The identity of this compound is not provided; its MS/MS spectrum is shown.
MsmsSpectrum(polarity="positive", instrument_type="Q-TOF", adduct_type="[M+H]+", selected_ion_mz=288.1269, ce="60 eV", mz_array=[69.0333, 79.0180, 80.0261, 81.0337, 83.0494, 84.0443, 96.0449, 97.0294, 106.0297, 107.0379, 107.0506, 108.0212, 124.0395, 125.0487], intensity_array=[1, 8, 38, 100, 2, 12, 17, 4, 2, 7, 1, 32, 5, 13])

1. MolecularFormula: C13H21NO4S
2. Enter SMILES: c1cc(C(=O)N(C(C)C)C(C)C)oc1CS(C)(=O)=O
